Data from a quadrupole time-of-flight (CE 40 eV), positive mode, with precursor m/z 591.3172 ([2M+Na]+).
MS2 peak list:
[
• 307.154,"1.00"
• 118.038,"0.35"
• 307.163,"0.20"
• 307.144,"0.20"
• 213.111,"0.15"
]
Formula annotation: C16H20N4O
Best-matching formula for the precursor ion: C32H40N8NaO2+
Structure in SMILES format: CC(C)CC(NC(=O)Nc1cccnn1)c1ccccc1
